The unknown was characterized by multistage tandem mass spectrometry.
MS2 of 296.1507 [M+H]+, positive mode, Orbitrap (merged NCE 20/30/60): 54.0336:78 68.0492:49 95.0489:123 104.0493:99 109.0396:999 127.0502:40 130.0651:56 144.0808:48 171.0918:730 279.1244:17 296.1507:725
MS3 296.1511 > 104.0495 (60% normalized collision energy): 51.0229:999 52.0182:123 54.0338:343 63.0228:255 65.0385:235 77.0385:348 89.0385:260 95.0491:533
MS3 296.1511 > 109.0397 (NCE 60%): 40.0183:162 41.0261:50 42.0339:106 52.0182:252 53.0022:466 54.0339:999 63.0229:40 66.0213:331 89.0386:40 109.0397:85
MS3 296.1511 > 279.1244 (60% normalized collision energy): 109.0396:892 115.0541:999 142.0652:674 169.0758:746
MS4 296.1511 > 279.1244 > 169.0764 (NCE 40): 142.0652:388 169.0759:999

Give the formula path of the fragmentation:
C16H18N5O+ -(C11H13N3)-> C5H5N2O+
C16H18N5O+ -(H3N)-> C16H15N4O+ -(C5H6N2O)-> C11H9N2+
Formula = C16H17N5O
Smiles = Cn1nccc1C(=O)NCCc1cnn(-c2ccccc2)c1
